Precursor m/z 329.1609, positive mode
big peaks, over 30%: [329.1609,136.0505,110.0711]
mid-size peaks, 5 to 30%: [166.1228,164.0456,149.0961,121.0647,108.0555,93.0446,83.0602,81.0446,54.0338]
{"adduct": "[M+H]+", "candidate_formulas": "C17H20N4O3 (+0.3 ppm), C10H26ClN6O2P (-2.2 ppm), C12H21ClN8O (+2.9 ppm), C12H20F4N4O2 (+4.2 ppm), C12H29ClN4S2 (+4.3 ppm); 24 CHNOPSFCl formulas within 5 ppm", "formula": "C17H20N4O3", "groups": "imide, methoxy, urea, benzene ring, imidazole", "smiles": "COc1cccc(CCCN2C(=O)NC(Cc3cnc[nH]3)C2=O)c1", "instrument": "Orbitrap ID-X, MSn scans merged into one pseudo-MS2", "collision_energy": "stepped or merged NCE 20/40/45/60"}
